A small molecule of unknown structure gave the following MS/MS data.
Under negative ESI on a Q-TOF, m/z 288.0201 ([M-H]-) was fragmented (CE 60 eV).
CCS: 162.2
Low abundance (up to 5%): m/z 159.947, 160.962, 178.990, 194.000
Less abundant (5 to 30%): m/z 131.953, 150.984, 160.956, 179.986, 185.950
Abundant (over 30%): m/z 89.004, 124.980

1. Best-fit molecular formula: C12H13Cl2NO3
2. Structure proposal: CC(O)C1(NC(=O)c2cc(Cl)cc(Cl)c2O)CC1
